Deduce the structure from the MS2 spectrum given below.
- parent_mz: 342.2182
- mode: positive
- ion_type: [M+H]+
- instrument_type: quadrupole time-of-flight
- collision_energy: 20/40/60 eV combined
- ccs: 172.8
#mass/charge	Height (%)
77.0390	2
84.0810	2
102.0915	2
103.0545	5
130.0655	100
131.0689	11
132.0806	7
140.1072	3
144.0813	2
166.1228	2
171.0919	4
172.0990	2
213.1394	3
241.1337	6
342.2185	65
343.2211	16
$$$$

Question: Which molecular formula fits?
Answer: C20H27N3O2
Question: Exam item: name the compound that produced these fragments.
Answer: 2-(1H-indol-1-yl)-1-[4-(2-methylmorpholin-4-yl)piperidin-1-yl]ethan-1-one
Question: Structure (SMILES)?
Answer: CC1CN(C2CCN(C(=O)Cn3ccc4ccccc43)CC2)CCO1
